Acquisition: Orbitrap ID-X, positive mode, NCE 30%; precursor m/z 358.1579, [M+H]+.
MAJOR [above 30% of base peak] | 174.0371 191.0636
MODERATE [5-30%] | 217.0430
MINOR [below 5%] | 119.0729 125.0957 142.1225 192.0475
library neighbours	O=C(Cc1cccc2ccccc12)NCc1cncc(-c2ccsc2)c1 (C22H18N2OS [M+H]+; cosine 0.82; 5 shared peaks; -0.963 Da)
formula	C19H23N3O2S
groups	urea; benzene ring; thiazole
smiles	O=C(NCc1csc(-c2ccccc2)n1)NC1CCCC2OCCC12
